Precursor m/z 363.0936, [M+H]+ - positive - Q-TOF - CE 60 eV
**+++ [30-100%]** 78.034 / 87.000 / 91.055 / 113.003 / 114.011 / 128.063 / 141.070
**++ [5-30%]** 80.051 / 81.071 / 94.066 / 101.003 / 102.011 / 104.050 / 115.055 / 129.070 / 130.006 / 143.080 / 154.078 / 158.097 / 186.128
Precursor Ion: C18H20ClN2O2S+
Fragments: 154.078 C12H10+; 141.070 C11H9+; 129.070 C10H9+; 128.063 C10H8+; 115.055 C9H7+; 114.011 C5H5ClN+; 91.055 C7H7+; 78.034 C5H4N+
Formula: C18H19ClN2O2S
Smiles: O=S(=O)(c1cncc(Cl)c1)N1CC(c2ccccc2)C2(CCC2)C1
